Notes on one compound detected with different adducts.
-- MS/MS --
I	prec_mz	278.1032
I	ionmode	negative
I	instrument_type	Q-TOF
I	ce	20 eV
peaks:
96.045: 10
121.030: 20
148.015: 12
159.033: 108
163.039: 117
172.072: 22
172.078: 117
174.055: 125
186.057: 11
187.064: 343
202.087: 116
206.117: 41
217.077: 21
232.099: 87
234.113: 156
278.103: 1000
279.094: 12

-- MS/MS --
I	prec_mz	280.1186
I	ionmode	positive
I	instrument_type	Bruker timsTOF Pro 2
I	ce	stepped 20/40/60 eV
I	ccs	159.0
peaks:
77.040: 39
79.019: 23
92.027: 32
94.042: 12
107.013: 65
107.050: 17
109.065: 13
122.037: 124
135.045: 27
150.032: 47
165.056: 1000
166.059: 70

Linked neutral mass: 279.1105 from 278.1032 as [M-H]-, 279.1113 from 280.1186 as [M+H]+
Assigned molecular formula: C14H17NO5
Q: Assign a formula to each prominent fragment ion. from the [M-H]- precursor, 234.113 C13H16NO3-; 187.064 C11H9NO2-; 174.055 C10H8NO2-; 172.078 C11H10NO-; 163.039 C9H7O3-
Q: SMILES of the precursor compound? C1(C(=O)O)CCCN1C(=O)c1ccc(OC)cc1OC
